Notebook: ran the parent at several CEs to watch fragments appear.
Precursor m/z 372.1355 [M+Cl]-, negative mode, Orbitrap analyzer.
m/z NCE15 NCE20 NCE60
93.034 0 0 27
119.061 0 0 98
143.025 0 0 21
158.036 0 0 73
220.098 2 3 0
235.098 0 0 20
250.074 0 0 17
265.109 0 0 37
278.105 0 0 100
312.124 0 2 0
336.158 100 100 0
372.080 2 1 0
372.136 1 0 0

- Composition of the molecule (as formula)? C17H19N7O
- Structure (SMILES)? c1ccc(-c2nnnn2CC)cc1NC(=O)c1cnc2n1CCCC2
